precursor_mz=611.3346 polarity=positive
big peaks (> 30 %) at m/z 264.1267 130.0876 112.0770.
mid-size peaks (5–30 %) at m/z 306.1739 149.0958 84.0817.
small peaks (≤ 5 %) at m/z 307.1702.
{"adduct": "[2M+H]+", "neutral_mass": "305.1627", "formula": "C17H23NO4", "rdbe": "7", "smiles": "CC(C)Oc1cccc(CC(=O)N2CCC(C(=O)O)CC2)c1", "name": "1-{2-[3-(propan-2-yloxy)phenyl]acetyl}piperidine-4-carboxylic acid", "instrument": "Bruker timsTOF Pro 2", "collision_energy": "60 eV", "ccs": "246.5"}
